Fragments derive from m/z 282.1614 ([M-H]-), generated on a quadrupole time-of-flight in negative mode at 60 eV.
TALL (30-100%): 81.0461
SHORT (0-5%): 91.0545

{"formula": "C17H21N3O", "smiles": "O=C(Cc1ccn[nH]1)NC1(Cc2ccccc2)CCCC1"}
